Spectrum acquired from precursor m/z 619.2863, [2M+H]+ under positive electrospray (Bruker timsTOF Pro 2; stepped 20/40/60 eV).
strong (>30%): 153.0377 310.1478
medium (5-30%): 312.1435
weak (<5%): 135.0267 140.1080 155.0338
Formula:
C16H23NO3S
Formula, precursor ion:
C32H47N2O6S2+
Rings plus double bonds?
6
Compound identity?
3-{1-[3-(propan-2-yl)thiophene-2-carbonyl]piperidin-3-yl}propanoic acid
Translate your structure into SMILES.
CC(C)c1ccsc1C(=O)N1CCCC(CCC(=O)O)C1
